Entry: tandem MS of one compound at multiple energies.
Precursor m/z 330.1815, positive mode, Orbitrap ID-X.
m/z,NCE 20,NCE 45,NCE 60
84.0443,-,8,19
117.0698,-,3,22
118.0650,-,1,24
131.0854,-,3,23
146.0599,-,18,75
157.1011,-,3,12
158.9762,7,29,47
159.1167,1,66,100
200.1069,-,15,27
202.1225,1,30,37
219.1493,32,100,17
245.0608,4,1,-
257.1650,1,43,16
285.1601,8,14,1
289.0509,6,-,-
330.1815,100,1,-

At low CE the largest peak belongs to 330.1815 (C18H24N3O3+); by high CE, 159.1167 (C12H15+) is largest.
1. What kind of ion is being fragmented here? [M+H]+
2. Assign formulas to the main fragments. 285.1601 C17H21N2O2+; 257.1650 C16H21N2O+; 219.1493 C13H19N2O+; 202.1225 C13H16NO+; 200.1069 C13H14NO+; 159.1167 C12H15+; 157.1011 C12H13+; 146.0599 C9H8NO+
3. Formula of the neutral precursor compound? C18H23N3O3
4. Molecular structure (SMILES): NCCCCCc1cccc2c1CN(C1CCC(=O)NC1=O)C2=O
5. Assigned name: Lenalidomide-C5-NH2
